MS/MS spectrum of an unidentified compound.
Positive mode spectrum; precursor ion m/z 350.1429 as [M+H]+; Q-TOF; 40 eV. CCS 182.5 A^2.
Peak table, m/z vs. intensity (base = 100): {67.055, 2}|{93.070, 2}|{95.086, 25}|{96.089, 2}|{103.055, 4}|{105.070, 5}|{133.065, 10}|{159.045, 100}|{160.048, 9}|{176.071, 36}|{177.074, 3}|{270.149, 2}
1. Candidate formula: C18H23NO4S
2. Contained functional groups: amide; sulfone; benzene ring; furan
3. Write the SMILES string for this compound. Cc1cccc2oc(C(=O)NCC3(S(C)(=O)=O)CCCCC3)cc12
4. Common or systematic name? N-[(1-methanesulfonylcyclohexyl)methyl]-4-methyl-1-benzofuran-2-carboxamide
